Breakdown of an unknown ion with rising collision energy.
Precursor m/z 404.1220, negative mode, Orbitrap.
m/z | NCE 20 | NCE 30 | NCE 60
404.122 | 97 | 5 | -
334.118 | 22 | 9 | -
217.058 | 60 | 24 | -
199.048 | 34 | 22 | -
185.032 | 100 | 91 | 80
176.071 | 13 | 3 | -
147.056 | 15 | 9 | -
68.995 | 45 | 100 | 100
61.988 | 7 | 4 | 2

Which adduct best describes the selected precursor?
[M-H]-
State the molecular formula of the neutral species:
C20H18F3N3O3
Structure, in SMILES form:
FC(F)(F)c1nc2ccccc2n1CC(=O)NCc1ccc2c(c1)OCCCO2
Give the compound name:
N-[(3,4-DIHYDRO-2H-1,5-BENZODIOXEPIN-7-YL)METHYL]-2-[2-(TRIFLUOROMETHYL)-1H-1,3-BENZODIAZOL-1-YL]ACETAMIDE
